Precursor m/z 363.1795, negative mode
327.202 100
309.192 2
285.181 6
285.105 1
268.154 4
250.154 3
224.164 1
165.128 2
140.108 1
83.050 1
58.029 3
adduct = [M+Cl]-
formula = C15H28N4O4
fragments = 327.202 C15H27N4O4-; 268.154 C14H22NO4-; 58.029 C2H4NO-
rdbe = 4
smiles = CCC(CC)C(NC(C)=O)C1C(N=C(N)N)CC(C(=O)O)C1O
name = Peramivir
instrument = Orbitrap ID-X
collision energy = NCE 20
